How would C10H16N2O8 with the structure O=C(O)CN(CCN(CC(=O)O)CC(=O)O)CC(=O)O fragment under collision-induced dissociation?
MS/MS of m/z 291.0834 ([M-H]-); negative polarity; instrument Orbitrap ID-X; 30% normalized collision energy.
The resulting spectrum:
M (5-30%): [75.008 114.056 [C5H8NO2-] 132.030 [C4H6NO4-] 143.082 [C6H11N2O2-] 171.077 [C7H11N2O3-] 185.093 [C8H13N2O3-] 187.072 [C7H11N2O4-] 201.088 [C8H13N2O4-] 203.104 [C8H15N2O4-] 215.067 [C8H11N2O5-] 247.093 [C9H15N2O6-] 273.073 [C10H13N2O7-] 291.083 [C10H15N2O8-]]
S (>30%): [88.040 [C3H6NO2-] 157.098 [C7H13N2O2-] 159.114 [C7H15N2O2-]]
